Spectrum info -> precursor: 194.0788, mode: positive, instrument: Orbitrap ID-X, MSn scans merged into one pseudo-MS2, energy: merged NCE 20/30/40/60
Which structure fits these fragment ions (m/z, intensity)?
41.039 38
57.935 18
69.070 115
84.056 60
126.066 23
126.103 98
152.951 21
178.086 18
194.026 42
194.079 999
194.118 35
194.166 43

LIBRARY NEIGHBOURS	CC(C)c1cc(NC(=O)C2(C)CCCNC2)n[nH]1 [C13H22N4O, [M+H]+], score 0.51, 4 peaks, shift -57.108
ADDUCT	[M+Na]+
CANDIDATE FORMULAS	C8H13NO3 (+0.2 ppm)
FORMULA	C8H13NO3
FRAGMENTS	69.070 C5H9+; 41.039 C3H5+
NAME	1-acetylpiperidine-3-carboxylic acid
SMILES	C1(C(=O)O)CCCN(C(C)=O)C1
